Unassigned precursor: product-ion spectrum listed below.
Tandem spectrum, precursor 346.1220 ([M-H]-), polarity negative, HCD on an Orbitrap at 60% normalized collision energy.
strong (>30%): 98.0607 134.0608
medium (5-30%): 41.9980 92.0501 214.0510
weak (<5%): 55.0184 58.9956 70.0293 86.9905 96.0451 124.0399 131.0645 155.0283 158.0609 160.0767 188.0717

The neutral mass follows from [M-H]- as 346.1220 + 1.0073 = 347.1293 Da.
34 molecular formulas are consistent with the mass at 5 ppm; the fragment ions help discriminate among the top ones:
C11H22N7O2PS -0.2 ppm, 100%
C12H22ClN7OS -0.7 ppm, 100%
C10H18FN9O2S +1.3 ppm, 100%
C17H21N3O3S -3.1 ppm, 100%
C13H17N9OS +4.6 ppm, 100%
Fragment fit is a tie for C17H21N3O3S and C13H17N9OS. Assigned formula C17H21N3O3S (-3.1 ppm, RDBE 9).
Can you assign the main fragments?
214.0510 C12H8NO3-, loss of C5H12N2S
134.0608 C8H8NO-, loss of C9H12N2O2S
98.0607 C5H8NO-, loss of C12H12N2O2S
92.0501 C6H6N-, loss of C11H14N2O3S
41.9980 CNO-, loss of C16H20N2O2S; cyanate
Interpreted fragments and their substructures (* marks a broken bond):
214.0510 *C(=O)C(*)CC(=O)Nc1ccc(C(C)=O)cc1
134.0608 *Nc1ccc(C(C)=O)cc1
92.0501 *Nc1ccc(*)cc1
Match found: C17H21N3O3S / CCN=C1SC(CC(=O)Nc2ccc(C(C)=O)cc2)C(=O)N1CC
